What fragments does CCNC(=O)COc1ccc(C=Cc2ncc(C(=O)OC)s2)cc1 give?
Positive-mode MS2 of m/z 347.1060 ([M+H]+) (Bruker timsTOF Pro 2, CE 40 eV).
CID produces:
ProductMz,relative abundance,Annotation
174.014,5,
201.025,12,C11H7NOS+
202.033,26,C11H8NOS+
214.033,14,C12H8NOS+
230.028,9,C12H8NO2S+
231.034,6,C12H9NO2S+
232.043,38,C12H10NO2S+
234.050,6,
242.028,6,C13H8NO2S+
244.044,14,C13H10NO2S+
246.059,10,C13H12NO2S+
260.038,49,C13H10NO3S+
261.045,29,
262.053,100,C13H12NO3S+
264.052,7,
274.053,24,C14H12NO3S+
CCS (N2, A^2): 193.9
